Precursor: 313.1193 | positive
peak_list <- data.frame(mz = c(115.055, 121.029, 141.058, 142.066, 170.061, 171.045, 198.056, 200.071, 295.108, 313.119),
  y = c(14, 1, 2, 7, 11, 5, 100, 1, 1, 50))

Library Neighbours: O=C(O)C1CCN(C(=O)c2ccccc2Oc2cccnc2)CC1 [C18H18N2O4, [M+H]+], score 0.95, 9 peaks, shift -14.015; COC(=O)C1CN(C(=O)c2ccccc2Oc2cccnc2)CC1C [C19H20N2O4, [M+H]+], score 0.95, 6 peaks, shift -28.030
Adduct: [M+H]+
Neutral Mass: 312.1110
Formula: C17H16N2O4
Fragments: 198.056 C12H8NO2+; 171.045 C11H7O2+; 170.061 C11H8NO+; 142.066 C10H8N+
Groups: carboxylic acid; amide; benzene ring; pyridine; pyrrolidine
Smiles: c1(Oc2ccccc2C(=O)N2CCC(C(=O)O)C2)cccnc1
Instrument: Bruker timsTOF Pro 2
Collision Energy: 20/40/60 eV combined
Ccs: 168.0
